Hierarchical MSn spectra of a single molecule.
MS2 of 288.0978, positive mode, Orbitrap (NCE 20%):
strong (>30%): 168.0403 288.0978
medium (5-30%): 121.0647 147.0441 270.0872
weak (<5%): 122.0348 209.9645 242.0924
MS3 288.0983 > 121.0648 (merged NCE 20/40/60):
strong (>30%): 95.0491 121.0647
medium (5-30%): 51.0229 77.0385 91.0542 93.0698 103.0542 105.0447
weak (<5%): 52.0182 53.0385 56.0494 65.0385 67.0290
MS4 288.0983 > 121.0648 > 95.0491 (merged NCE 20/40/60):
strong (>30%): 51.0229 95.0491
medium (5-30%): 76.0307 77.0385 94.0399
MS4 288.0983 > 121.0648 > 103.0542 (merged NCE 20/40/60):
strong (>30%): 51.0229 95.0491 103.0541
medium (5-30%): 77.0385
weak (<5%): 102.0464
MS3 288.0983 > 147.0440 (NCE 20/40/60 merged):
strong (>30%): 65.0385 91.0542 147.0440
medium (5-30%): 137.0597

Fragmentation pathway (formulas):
C14H14N3O4+ -(C6H5N3O3)-> C8H9O+ -(C2H2)-> C6H7O+
C14H14N3O4+ -(C6H5N3O3)-> C8H9O+ -(H2O)-> C8H7+
C14H14N3O4+ -(C5H7N3O2)-> C9H7O2+
Ion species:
[M+H]+
Molecular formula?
C14H13N3O4
Structure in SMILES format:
O=C(O)Cn1ccc(NC(=O)c2ccc3c(c2)CCO3)n1
